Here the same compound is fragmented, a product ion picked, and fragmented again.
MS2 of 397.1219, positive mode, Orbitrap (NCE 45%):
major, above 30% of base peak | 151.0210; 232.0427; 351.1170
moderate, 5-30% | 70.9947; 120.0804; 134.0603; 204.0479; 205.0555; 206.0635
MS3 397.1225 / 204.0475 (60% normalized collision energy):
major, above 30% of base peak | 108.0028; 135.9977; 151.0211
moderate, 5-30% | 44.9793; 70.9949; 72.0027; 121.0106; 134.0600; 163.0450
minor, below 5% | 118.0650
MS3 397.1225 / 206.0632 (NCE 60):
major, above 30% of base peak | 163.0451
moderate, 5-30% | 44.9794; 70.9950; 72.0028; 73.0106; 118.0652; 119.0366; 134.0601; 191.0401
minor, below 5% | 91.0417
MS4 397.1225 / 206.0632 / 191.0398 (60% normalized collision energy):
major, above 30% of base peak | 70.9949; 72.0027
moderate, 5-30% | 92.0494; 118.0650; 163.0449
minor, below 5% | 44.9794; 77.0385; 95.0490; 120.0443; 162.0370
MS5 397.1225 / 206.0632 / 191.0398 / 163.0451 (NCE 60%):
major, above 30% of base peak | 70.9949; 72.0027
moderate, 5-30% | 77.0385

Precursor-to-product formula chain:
C21H21N2O4S+, minus C10H11NO3 gives C11H10NOS+
C21H21N2O4S+, minus C10H9NO3 gives C11H12NOS+, minus CH3 gives C10H9NOS+, minus CO gives C9H9NS+
Adduct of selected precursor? [M+H]+. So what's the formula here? C21H20N2O4S. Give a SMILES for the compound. COc1cccc(-c2nc(C)c(C(=O)NC(Cc3ccccc3)C(=O)O)s2)c1. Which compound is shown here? EiM08-12838.
